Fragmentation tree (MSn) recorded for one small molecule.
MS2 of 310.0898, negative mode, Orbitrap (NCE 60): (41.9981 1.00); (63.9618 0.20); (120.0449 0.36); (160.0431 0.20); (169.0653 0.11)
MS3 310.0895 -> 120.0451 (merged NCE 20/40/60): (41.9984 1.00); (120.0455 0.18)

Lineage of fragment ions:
C15H14F2NO4- -(C8H8F2O3)-> C7H6NO-
ADDUCT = [M-H]-
FORMULA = C15H15F2NO4
SMILES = O=C(NCC12OCCCC1C2(F)F)c1cccc(C(=O)O)c1
